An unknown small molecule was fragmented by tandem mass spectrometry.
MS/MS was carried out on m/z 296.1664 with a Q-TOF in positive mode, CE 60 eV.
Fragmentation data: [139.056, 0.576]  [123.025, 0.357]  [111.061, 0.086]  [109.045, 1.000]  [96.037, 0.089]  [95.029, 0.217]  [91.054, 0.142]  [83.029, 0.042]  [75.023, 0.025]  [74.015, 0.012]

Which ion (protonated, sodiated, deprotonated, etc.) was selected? [M+H]+. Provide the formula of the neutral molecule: C16H22FNO3. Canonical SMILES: CCOC1CCN(C(C(=O)OC)c2ccc(F)cc2)CC1.
